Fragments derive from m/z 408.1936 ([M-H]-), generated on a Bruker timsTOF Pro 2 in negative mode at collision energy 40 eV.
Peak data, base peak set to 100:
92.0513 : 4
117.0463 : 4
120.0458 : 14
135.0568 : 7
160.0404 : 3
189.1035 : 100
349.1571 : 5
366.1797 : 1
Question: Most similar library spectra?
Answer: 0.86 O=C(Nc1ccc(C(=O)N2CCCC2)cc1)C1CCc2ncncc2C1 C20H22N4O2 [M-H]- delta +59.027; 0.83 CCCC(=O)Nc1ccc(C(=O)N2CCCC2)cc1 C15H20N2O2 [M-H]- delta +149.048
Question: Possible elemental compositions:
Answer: C15H29ClFN7O3 (+1.1 ppm), C23H27N3O4 (+1.8 ppm), C15H32Cl2F3N5 (+5.4 ppm), C20H31N3O4S (-6.5 ppm), C22H30F2NO2P (+6.5 ppm); 89 CHNOPSFCl formulas within 10 ppm
Question: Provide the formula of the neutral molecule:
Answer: C23H27N3O4
Question: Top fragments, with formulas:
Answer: 349.1571 C21H21N2O3-; 189.1035 C11H13N2O-; 135.0568 C7H7N2O-; 120.0458 C7H6NO-; 117.0463 C7H5N2-
Question: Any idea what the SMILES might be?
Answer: COc1ccc(C(CC(=O)Nc2ccccc2C(=O)N2CCCC2)NC(C)=O)cc1
